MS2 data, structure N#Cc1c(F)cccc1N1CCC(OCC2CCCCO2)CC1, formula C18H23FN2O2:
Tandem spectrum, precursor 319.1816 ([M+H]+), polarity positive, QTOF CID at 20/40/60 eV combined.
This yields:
strong (>30%): 149.0517 [C8H6FN2+] 203.0988 [C12H12FN2+] 319.1824 [C18H24FN2O2+]
medium (5-30%): 147.0360 [C8H4FN2+] 186.0718 [C12H9FN+]
